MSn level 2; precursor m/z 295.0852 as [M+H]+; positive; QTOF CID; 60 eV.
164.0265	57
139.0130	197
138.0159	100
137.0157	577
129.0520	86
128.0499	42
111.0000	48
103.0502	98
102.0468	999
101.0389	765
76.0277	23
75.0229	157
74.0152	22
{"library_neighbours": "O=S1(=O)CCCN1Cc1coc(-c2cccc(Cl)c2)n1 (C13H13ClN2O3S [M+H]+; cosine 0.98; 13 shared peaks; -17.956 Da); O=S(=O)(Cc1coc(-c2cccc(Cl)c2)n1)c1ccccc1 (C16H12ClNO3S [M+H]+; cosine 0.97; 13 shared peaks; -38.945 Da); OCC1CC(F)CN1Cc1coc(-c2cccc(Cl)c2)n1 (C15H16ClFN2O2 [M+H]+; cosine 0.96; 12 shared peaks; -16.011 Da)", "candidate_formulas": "C10H16F2N4S2 (-1.8 ppm), C14H15ClN2O3 (+2.7 ppm), C12H12ClFN6 (-5.7 ppm); 51 CHNOPSFCl formulas within 10 ppm", "formula": "C14H15ClN2O3", "smiles": "CC(C(=O)O)N(C)Cc1coc(-c2cccc(Cl)c2)n1"}
